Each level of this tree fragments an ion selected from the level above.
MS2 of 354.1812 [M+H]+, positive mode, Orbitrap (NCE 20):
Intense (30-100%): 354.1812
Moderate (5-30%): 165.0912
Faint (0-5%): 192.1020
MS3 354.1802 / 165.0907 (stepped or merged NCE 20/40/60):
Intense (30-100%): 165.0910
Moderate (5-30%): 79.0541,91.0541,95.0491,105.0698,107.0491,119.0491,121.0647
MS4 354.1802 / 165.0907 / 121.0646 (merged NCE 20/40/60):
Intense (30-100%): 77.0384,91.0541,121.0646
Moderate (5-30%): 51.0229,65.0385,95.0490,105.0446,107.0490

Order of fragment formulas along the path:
C20H24N3O3+, minus C10H11N3O gives C10H13O2+, minus C2H4O gives C8H9O+
formula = C20H23N3O3
smiles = COc1cc2c(cc1OC)CN(C(=O)c1cc3c(nn1)CCCC3)CC2
